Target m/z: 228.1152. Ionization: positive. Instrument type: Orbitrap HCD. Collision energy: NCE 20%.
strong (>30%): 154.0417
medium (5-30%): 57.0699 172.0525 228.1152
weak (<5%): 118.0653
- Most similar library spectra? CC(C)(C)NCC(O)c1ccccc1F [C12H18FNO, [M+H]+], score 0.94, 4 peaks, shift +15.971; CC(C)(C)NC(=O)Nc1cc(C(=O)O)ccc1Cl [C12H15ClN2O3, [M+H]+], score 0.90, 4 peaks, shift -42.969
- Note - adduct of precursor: [M+H]+
- Give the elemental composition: C12H18ClNO
- Annotate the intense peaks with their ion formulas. 172.0525 C8H11ClNO+; 154.0417 C8H9ClN+; 57.0699 C4H9+
- Mass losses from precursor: C4H8 (butene) to 172.0525
- Which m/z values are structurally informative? 57.0699 = butyl cation
- Putative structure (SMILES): CC(C)(C)NCC(O)c1ccccc1Cl
- What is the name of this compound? 2-(tert-butylamino)-1-(2-chlorophenyl)ethanol
